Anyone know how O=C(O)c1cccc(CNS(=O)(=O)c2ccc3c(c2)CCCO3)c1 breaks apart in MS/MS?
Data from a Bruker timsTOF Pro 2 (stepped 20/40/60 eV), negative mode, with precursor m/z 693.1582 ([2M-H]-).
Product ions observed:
HIGH, above 30% of base peak	346.0766 [C17H16NO5S-]
MID, 5-30%	302.0864 [C16H16NO3S-], 133.0659 [C9H9O-]
Ion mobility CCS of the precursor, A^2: 240.7
